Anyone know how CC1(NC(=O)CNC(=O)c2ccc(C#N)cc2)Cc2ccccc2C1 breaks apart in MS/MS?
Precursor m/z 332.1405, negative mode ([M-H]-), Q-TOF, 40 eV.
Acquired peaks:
major: m/z 102.036 [C7H4N-] 99.021 [C3H3N2O2-]
moderate: m/z 202.063 [C10H8N3O2-] 185.035 [C10H5N2O2-] 159.057 [C9H7N2O-] 141.046 [C9H5N2-]
minor: m/z 157.042 [C9H5N2O-] 131.062 [C8H7N2-] 104.051 [C7H6N-] 71.027 [C2H3N2O-]
Ion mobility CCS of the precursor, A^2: 185.8
